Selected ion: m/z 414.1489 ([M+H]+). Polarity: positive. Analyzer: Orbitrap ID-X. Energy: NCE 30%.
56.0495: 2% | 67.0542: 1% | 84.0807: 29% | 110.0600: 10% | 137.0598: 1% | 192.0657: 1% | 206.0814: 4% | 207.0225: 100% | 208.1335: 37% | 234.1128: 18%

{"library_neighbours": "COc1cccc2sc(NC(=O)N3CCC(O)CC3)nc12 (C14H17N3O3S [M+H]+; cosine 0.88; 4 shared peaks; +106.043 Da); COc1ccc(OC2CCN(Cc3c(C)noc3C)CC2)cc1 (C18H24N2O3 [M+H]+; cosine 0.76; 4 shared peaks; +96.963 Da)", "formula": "C21H23N3O4S", "fragments": "234.1128 C13H16NO3+, 208.1335 C12H18NO2+, 207.0225 C9H7N2O2S+, 110.0600 C6H8NO+, 84.0807 C5H10N+", "groups": "methoxy, urea, benzene ring, piperidine, thiazole", "smiles": "COc1ccc(OC2CCN(C(=O)Nc3nc4c(OC)cccc4s3)CC2)cc1"}
